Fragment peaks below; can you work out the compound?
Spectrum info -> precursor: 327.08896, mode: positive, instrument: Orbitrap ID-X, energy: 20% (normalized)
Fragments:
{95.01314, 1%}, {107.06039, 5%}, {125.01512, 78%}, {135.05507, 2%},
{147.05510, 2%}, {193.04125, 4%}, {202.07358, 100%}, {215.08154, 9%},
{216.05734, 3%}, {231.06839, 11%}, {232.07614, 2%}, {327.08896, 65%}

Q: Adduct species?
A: [M+H]+
Q: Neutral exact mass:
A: 326.0822
Q: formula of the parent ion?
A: C18H16ClN2O2+
Q: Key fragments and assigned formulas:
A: 231.06839 C13H12ClN2+, 202.07358 C11H10N2O2+, 125.01512 C7H6Cl+
Q: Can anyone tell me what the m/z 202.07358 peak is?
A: C11H10N2O2+
Q: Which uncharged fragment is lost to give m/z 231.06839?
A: C5H4O2
Q: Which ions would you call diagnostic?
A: 125.01512 = chlorobenzyl
Q: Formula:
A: C18H15ClN2O2
Q: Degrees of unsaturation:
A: 12
Q: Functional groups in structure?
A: amide, aniline nitrogen, benzene ring, furan, aryl chloride
Q: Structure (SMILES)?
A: O=C(Nc1ccc(NCc2ccc(Cl)cc2)cc1)c1ccco1
